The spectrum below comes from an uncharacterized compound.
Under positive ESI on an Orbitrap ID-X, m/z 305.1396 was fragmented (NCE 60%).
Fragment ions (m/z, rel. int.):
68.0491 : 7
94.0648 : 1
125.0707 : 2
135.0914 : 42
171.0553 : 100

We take [M+H]+, so the intact neutral weighs 305.1396 - 1.0073 = 304.1323 Da.
Exam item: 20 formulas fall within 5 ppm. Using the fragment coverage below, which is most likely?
C18H16N4O -0.3 ppm, 100%
C8H14F2N10O +1.0 ppm, 100%
C15H17FN4O2 -4.0 ppm, 100%
Parsimony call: C18H16N4O (-0.3 ppm, RDBE 13) beats C8H14F2N10O, which covers the fragments equally but needs more heteroatom kinds.
MS2 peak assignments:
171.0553 C10H7N2O+, loss of C8H10N2
135.0914 C8H11N2+, loss of C10H6N2O
Give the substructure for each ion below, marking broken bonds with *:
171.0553 *C(=O)Nc1cccc2ncccc12
135.0914 *c1cc(C)nc(C2CC2)n1
All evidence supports C18H16N4O with the connectivity Cc1cc(C(=O)Nc2cccc3ncccc23)nc(C2CC2)n1.
